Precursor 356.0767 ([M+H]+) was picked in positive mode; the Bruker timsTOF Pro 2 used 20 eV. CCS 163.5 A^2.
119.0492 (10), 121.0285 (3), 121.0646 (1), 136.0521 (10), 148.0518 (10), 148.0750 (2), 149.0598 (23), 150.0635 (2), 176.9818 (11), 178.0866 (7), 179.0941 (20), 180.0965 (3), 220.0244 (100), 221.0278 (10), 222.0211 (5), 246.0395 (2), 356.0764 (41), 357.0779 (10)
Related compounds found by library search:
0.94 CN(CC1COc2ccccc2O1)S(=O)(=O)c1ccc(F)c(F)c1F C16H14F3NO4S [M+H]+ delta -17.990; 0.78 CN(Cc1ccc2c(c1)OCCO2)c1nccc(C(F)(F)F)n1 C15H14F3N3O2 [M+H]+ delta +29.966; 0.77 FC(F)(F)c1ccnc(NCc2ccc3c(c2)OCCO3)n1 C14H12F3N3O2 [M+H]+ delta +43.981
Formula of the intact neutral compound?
C16H15F2NO4S
Enter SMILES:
CN(CC1COc2ccccc2O1)S(=O)(=O)c1ccc(F)cc1F
